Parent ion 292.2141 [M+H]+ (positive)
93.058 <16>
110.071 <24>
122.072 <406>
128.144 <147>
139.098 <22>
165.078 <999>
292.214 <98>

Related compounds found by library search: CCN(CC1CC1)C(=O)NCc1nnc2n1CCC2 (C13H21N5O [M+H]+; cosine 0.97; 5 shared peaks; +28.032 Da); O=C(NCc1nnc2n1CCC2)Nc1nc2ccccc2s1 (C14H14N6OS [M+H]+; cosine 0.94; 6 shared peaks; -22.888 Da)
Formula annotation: C15H25N5O
Which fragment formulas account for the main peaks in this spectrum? 165.078 C7H9N4O+, 128.144 C8H18N+, 122.072 C6H8N3+
Structure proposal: C1C(C)C1CN(C(=O)NCc1nnc2n1CCC2)C(C)C
Which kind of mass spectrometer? Bruker timsTOF Pro 2
Which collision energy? 20/40/60 eV combined
CCS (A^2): 174.1
